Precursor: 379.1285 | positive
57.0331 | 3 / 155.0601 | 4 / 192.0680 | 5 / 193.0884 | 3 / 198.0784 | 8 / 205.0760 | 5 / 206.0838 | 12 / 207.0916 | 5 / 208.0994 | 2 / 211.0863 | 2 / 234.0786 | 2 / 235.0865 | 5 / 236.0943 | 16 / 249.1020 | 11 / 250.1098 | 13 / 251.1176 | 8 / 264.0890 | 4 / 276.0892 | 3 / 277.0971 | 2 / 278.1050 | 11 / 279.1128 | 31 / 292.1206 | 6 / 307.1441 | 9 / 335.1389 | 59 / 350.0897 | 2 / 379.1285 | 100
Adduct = [M+H]+
Candidate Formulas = C21H18N2O5 (-0.9 ppm), C20H24FO2PS (-1.7 ppm), C10H23FN4O8S (-2.2 ppm), C14H20F6N2OS (+3.1 ppm), C21H21ClF2O2 (+3.7 ppm); 68 CHNOPSFCl formulas within 5 ppm
Formula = C21H18N2O5
Class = Camptothecins
Np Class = Alkaloids / Tryptophan alkaloids
Name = 10-Methoxycamptothecin
Smiles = CCC1(O)C(=O)OCc2c1cc1n(c2=O)Cc2cc3cc(OC)ccc3nc2-1
Reported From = Nicotiana tabacum, Camptotheca acuminata
Instrument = Orbitrap ID-X, MSn scans merged into one pseudo-MS2
Collision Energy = stepped or merged NCE 20/40/45/60
